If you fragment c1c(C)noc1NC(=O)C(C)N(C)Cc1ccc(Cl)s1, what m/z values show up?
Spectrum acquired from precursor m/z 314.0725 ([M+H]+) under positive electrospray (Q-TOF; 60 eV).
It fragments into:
```
130.972[999] [C5H4ClS+]
96.003[91] [C5H4S+]
94.995[102] [C5H3S+]
87.000[182]
78.940[92]
```
CCS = 171.5
